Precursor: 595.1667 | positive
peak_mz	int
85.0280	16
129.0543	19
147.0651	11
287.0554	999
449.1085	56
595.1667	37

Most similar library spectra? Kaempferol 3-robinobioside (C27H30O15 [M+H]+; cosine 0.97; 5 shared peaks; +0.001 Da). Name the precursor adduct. [M+H]+. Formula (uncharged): C27H30O15. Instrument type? Orbitrap ID-X. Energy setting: 15% (normalized).
